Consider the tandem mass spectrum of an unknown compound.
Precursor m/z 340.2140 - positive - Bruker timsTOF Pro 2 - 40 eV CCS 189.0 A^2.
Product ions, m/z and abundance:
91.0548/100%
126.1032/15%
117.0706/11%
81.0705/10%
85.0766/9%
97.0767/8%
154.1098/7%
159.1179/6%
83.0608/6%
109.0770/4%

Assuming [M+H]+, what neutral mass results? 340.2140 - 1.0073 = 339.2067 Da.
10 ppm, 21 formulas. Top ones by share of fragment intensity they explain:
C16H26FN5O2 -1.0 ppm, 100%
C19H25N5O +2.4 ppm, 100%
C17H30N3O2P -2.5 ppm, 100%
C18H30ClN3O -3.0 ppm, 100%
C16H29N5OS -7.5 ppm, 100%
Tie-break: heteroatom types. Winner C19H25N5O (+2.4 ppm, RDBE 10); runner-up C16H26FN5O2 needs more element kinds.
Product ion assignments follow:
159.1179 C12H15+, loss of C7H11N5O
154.1098 C6H12N5+, loss of C13H14O
117.0706 C9H9+, loss of C10H17N5O
97.0767 C5H9N2+, loss of C14H17N3O
91.0548 C7H7+, loss of C12H19N5O; benzyl/tropylium
85.0766 C4H9N2+, loss of C15H17N3O
81.0705 C6H9+, loss of C13H17N5O
So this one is (3R,4S)-1-(4-phenylcyclohexanecarbonyl)-4-(1H-1,2,3-triazol-1-yl)pyrrolidin-3-amine, C19H25N5O, with SMILES NC1CN(C(=O)C2CCC(c3ccccc3)CC2)CC1n1ccnn1.
Stereochemistry: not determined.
